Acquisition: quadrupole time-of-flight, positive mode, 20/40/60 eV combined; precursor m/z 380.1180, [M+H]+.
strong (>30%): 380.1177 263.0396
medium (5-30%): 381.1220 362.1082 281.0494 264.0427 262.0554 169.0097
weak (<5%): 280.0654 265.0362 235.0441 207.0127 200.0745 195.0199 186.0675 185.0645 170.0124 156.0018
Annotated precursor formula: C18H20ClFN3O3+. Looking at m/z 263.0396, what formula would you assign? C13H9ClFN2O+. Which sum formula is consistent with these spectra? C18H19ClFN3O3. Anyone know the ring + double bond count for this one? 10. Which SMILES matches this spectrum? O=C(NC1(CO)CCOC1)c1nn(-c2ccc(Cl)cc2F)c2c1CCC2. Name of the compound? 1-(4-chloro-2-fluorophenyl)-N-[3-(hydroxymethyl)oxolan-3-yl]-1H,4H,5H,6H-cyclopenta[c]pyrazole-3-carboxamide.
